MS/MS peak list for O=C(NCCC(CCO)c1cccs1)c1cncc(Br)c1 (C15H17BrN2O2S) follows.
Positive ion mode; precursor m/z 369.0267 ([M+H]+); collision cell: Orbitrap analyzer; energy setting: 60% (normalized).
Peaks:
#ProductMz	Height	annotation
58.9946	113
67.0538	113	C5H7+
79.0539	45
97.0102	281	C5H5S+
105.0694	91
111.0258	81	C6H7S+
115.0537	60
117.0694	220
118.0774	55
123.0258	385	C7H7S+
136.0336	54	C8H8S+
149.0414	78	C9H9S+
151.0571	230	C9H11S+
155.9438	278	C5H3BrN+
173.9545	450
183.9388	999	C6H3BrNO+
